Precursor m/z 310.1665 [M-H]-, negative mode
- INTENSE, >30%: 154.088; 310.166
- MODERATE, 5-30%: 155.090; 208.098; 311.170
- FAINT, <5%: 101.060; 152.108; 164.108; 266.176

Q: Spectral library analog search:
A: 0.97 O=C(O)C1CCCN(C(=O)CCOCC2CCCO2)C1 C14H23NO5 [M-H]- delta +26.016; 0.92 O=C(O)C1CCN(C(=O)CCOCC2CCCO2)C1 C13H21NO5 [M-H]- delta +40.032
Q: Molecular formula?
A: C16H25NO5
Q: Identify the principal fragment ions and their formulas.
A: 266.176 C15H24NO3-, 208.098 C11H14NO3-, 164.108 C10H14NO-, 154.088 C8H12NO2-, 152.108 C9H14NO-
Q: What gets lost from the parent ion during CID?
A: CO2 (carbon dioxide) to 266.176
Q: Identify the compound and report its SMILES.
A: C1C2CCCC2(C(=O)O)CN1C(=O)CCOC1CCOCC1
Q: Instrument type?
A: Bruker timsTOF Pro 2
Q: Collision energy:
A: stepped 20/40/60 eV
Q: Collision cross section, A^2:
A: 189.1
